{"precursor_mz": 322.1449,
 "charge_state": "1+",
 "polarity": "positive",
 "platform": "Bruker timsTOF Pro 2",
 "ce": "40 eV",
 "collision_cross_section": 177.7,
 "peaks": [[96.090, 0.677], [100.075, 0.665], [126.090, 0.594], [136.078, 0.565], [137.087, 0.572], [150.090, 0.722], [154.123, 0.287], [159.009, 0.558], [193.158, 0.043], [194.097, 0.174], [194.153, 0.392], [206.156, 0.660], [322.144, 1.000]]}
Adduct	[M+Na]+
Neutral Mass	299.1555
Formula	C15H25NO3S
Rdbe	4
Smiles	C=CCCC(=O)N(C1CCCCC1)C1CCS(=O)(=O)C1
